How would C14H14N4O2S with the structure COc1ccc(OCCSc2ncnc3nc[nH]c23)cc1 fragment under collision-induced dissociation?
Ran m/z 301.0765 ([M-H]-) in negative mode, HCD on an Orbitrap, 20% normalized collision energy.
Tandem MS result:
m/z 108.021 / 178 | 123.044 / 417 | 177.023 / 999 | 301.075 / 86 <C14H13N4O2S->.
